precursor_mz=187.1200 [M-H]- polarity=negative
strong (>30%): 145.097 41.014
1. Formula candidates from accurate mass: C7H16N4O2 (-0.3 ppm)
2. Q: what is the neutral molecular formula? C7H16N4O2
3. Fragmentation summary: 41.014 CHN2-
4. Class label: Carboxylic acids and derivatives / Amino acids, peptides, and analogues
5. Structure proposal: NC(N)=NCCCCC(N)C(=O)O
6. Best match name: L-Homoarginine
7. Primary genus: Lathyrus
8. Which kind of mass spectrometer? Orbitrap ID-X
9. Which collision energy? NCE 60%
